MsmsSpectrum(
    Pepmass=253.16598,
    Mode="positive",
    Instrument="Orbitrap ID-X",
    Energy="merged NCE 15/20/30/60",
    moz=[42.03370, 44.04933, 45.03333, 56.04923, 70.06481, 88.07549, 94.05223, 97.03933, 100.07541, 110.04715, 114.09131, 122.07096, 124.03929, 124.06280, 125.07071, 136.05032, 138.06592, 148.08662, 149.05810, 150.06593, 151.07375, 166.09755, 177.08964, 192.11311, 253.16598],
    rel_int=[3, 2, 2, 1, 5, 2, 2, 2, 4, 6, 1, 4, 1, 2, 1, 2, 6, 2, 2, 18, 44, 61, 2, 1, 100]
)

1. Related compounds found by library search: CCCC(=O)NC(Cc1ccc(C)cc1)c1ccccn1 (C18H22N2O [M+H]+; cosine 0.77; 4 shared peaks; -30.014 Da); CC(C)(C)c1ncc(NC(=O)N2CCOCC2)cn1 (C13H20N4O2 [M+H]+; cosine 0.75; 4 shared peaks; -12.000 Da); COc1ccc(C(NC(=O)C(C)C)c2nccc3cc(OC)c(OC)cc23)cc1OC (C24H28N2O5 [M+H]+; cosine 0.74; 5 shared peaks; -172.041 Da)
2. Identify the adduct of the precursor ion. [M+H]+
3. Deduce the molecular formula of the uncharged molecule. C12H20N4O2
4. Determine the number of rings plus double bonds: 5
5. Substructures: alcohol, methoxy, tertiary amine, piperazine, pyrimidine
6. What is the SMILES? C1CN(CCO)CCN1c1ncnc(C)c1OC
